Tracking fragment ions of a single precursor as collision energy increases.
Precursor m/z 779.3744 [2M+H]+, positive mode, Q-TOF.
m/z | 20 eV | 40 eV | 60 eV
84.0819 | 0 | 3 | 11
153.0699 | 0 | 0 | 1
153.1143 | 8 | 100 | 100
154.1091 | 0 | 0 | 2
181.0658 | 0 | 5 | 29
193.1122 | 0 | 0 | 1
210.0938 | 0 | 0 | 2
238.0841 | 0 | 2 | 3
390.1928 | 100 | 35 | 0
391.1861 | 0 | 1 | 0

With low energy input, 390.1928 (C22H24N5O2+) is the prominent product ion; with high energy input, 153.1143 (C7H13N4+) is.
Fragments	390.1928 C22H24N5O2+; 181.0658 C13H9O+; 153.1143 C7H13N4+; 84.0819 C5H10N+
Formula	C22H23N5O2
Name	N-{2-oxo-2-[2-(1H-1,2,4-triazol-3-yl)piperidin-1-yl]ethyl}-[1,1'-biphenyl]-4-carboxamide
Smiles	O=C(NCC(=O)N1CCCCC1c1nc[nH]n1)c1ccc(-c2ccccc2)cc1
